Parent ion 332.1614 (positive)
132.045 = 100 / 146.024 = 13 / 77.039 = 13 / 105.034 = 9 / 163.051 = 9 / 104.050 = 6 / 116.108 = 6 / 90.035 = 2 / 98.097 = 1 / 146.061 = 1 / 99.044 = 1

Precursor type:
[M+H]+
Neutral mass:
331.1532
Formula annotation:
C17H21N3O4
Structure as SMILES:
CCC1CN(C(=O)CCn2c(=O)[nH]c(=O)c3ccccc32)CCO1
Instrument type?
Bruker timsTOF Pro 2
Energy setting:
60 eV
CCS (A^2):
179.1
